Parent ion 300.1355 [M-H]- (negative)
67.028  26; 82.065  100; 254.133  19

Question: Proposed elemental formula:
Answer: C16H19N3O3
Question: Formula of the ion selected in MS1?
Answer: C16H18N3O3-
Question: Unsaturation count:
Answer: 9
Question: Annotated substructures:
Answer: carboxylic acid; amide; benzene ring; pyrazole
Question: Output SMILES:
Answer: CCCn1nccc1C(=O)Nc1cccc(C(C)C(=O)O)c1
Question: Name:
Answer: 2-[3-(1-propyl-1H-pyrazole-5-amido)phenyl]propanoic acid
Question: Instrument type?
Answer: Bruker timsTOF Pro 2
Question: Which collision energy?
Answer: 60 eV
Question: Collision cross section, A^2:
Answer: 196.7
